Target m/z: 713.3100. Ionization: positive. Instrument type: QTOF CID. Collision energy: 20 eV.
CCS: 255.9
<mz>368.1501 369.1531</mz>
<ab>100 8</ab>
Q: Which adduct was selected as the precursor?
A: [2M+Na]+
Q: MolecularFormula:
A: C16H27NO5S
Q: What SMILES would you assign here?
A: CCS(=O)(=O)C1CCN(C(=O)CC2(CC(=O)O)CCCC2)CC1
